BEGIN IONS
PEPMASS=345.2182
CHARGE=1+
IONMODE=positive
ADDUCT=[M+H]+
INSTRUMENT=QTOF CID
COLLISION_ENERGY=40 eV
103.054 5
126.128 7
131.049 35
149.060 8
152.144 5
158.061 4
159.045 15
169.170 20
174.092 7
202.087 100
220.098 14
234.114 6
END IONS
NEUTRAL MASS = 344.2100
FORMULA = C20H28N2O3
FRAGMENTS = 202.087 C12H12NO2+; 169.170 C10H21N2+; 131.049 C9H7O+
GROUPS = carboxylic acid; amide; tertiary amine; benzene ring; piperazine
SMILES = CN1CCN(C(=O)CCc2ccccc2C(=O)O)C2(CCCCC2)C1
NAME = 2-(3-{4-methyl-1,4-diazaspiro[5.5]undecan-1-yl}-3-oxopropyl)benzoic acid
